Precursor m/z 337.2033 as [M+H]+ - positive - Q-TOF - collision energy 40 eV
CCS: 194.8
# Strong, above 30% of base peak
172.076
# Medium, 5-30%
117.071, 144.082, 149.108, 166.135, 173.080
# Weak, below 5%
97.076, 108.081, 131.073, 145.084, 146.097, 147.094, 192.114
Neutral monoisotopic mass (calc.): 336.1950. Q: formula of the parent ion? C20H25N4O+. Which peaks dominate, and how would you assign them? 172.076 C11H10NO+; 166.135 C9H16N3+; 149.108 C9H13N2+; 146.097 C10H12N+; 144.082 C10H10N+. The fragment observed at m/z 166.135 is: C9H16N3+. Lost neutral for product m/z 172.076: C9H15N3. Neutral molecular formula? C20H24N4O. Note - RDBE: 11. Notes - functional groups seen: amide, benzene ring, indole, pyrrolidine, pyrazole. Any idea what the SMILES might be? Cc1cc(C)c2cc(C(=O)N3CCCC3c3cn(C)nc3C)[nH]c2c1.
